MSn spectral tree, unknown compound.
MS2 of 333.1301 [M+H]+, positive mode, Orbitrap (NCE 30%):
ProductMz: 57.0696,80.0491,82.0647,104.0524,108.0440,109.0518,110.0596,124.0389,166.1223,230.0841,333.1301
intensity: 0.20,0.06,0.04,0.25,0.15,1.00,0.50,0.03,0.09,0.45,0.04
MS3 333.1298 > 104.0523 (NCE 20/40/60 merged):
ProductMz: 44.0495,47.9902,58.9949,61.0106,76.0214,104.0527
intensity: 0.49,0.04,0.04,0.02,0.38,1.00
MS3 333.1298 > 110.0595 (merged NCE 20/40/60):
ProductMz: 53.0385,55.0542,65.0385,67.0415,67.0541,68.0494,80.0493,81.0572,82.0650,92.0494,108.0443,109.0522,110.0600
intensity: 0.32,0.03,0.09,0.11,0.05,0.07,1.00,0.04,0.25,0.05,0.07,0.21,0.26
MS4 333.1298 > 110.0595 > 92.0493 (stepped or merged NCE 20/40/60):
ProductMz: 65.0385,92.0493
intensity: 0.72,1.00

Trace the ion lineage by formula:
C14H25N2O3S2+ -(C10H15NO3S)-> C4H10NS+
C14H25N2O3S2+ -(C8H17NO2S2)-> C6H8NO+ -(H2O)-> C6H6N+
Q: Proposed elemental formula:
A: C14H24N2O3S2
Q: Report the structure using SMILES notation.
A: CC(C)CS(=O)(=O)NCC(c1ccoc1)N1CCSCC1
